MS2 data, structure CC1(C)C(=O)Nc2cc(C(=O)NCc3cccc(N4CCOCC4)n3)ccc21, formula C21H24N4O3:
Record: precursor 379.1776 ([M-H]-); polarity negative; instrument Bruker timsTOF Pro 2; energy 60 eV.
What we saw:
116.049|37
129.059|35 (C9H7N-)
130.066|40 (C9H8N-)
131.039|34
143.037|84
144.046|571 (C9H6NO-)
145.053|286
146.061|78 (C9H8NO-)
159.069|329
160.080|39
160.089|33 (C9H10N3-)
170.050|38 (C10H6N2O-)
174.068|29 (C9H8N3O-)
185.072|54 (C11H9N2O-)
267.115|30 (C16H15N2O2-)
294.089|221 (C16H12N3O3-)
307.122|74 (C17H15N4O2-)
319.122|143 (C18H15N4O2-)
333.136|185 (C19H17N4O2-)
363.146|1000 (C20H19N4O3-)
Ion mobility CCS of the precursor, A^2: 214.7
